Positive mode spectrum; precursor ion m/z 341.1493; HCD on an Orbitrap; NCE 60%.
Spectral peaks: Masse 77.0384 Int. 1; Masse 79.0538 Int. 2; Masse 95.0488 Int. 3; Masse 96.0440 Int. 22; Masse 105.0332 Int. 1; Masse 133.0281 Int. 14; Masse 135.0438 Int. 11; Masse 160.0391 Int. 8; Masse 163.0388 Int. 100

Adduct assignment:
[M+H]+
Identify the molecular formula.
C19H20N2O4
Which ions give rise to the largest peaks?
163.0388 C9H7O3+; 160.0391 C9H6NO2+; 135.0438 C8H7O2+; 133.0281 C8H5O2+; 96.0440 C5H6NO+
The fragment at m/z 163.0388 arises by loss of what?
C10H14N2O
In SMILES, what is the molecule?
c1ccncc1OC1CCN(C(=O)c2ccccc2C(=O)OC)CC1
